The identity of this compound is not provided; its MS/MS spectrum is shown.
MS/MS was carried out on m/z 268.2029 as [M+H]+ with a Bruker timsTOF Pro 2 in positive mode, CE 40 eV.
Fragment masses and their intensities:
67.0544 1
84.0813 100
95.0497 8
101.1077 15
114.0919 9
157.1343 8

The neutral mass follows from [M+H]+ as 268.2029 - 1.0073 = 267.1956 Da.
Entry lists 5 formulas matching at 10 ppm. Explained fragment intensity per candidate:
C11H26FN3O3 -0.7 ppm, 11%
C7H25N9S +1.0 ppm, 93%
C14H25N3O2 +3.5 ppm, 100%
C9H26ClN7 +6.7 ppm, 11%
C7H22FN9O +9.3 ppm, 93%
best_formula=C14H25N3O2 ppm_error=+3.5 rdbe=4
The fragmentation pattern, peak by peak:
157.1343 C8H17N2O+, loss of C6H9NO
114.0919 C6H12NO+, loss of C8H14N2O
101.1077 C5H13N2+, loss of C9H13NO2
95.0497 C6H7O+, loss of C8H19N3O
84.0813 C5H10N+, loss of C9H16N2O2
Candidate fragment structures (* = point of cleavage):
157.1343 *N1CCCN(C(=O)CC)CC1
114.0919 *C(=O)C1(N)CCCC1
101.1077 *N1CCCN(*)CC1
95.0497 *C(=O)C1(*)CCCC1
Formula C14H25N3O2 - structure CCC(=O)N1CCCN(C(=O)C2(N)CCCC2)CC1.
